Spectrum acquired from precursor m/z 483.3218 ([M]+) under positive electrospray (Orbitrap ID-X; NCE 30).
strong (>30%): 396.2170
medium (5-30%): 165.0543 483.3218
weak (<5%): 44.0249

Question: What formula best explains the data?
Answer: C29H43N2O4+
Question: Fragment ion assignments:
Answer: 396.2170 C24H30NO4+
Question: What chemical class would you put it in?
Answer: Benzene and substituted derivatives / Anilides
Question: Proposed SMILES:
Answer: CCCCCCCCOc1ccccc1C(=O)Nc1ccc(C(=O)OCC[N+](C)(CC)CC)cc1
Question: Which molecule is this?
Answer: Otilonium
